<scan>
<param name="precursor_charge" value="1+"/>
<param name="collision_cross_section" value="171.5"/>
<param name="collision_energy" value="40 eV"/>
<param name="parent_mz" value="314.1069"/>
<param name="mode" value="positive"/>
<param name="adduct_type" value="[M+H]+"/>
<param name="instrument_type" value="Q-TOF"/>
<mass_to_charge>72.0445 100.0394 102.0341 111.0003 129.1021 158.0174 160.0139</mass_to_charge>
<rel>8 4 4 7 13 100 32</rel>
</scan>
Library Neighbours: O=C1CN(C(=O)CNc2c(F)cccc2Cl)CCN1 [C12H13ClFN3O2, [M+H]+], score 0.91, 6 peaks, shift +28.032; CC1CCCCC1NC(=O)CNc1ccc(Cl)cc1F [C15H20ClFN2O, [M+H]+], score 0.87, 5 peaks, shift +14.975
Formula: C14H17ClFN3O2
Fragments: 158.0174 C7H6ClFN+; 129.1021 C6H13N2O+; 100.0394 C4H6NO2+; 72.0445 C3H6NO+
Smiles: CN(CC(=O)NC1CC1)C(=O)CNc1ccc(Cl)cc1F
